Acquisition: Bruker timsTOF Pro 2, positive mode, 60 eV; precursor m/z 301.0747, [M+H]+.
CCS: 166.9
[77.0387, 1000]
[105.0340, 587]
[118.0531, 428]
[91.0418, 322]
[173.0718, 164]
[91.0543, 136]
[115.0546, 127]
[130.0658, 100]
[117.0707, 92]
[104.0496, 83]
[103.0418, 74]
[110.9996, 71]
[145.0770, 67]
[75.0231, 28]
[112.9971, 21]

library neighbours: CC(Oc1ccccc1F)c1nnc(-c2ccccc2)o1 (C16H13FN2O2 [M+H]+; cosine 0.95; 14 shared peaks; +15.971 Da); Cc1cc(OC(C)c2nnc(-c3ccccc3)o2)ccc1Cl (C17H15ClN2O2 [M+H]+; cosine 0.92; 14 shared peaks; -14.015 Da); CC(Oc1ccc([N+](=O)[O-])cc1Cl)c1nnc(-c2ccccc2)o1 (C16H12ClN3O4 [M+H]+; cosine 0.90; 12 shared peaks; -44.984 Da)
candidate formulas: C7H15ClFN6O2P (+2.5 ppm), C16H13ClN2O2 (+2.9 ppm), C11H13ClF4N2O (+7.2 ppm); 54 CHNOPSFCl formulas within 10 ppm
formula: C16H13ClN2O2
fragments: 118.0531 C7H6N2+; 105.0340 C7H5O+; 77.0387 C6H5+
diagnostic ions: 77.0387 = phenyl
smiles: CC(Oc1ccccc1Cl)c1nnc(-c2ccccc2)o1
